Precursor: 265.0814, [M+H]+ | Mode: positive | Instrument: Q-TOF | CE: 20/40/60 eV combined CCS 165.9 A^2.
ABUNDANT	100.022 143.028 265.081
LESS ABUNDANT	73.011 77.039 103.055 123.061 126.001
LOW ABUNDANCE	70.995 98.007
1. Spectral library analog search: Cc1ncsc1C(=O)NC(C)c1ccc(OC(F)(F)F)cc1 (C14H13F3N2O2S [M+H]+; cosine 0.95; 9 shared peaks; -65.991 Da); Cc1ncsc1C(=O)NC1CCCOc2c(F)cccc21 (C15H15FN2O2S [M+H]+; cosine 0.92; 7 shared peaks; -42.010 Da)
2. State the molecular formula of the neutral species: C13H13FN2OS
3. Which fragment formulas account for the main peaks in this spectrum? 143.028 C5H7N2OS+, 126.001 C5H4NOS+, 123.061 C8H8F+, 103.055 C8H7+, 100.022 C4H6NS+, 77.039 C6H5+
4. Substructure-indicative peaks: 77.039 = phenyl
5. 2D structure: Cc1ncsc1C(=O)NC(C)c1ccc(F)cc1
